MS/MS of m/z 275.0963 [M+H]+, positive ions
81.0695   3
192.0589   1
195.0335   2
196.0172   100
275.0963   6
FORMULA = C13H14N4OS
SMILES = C=CCN(C(=O)c1csc(-c2cnc[nH]2)n1)C1CC1
INSTRUMENT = Orbitrap ID-X
COLLISION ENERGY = NCE 20
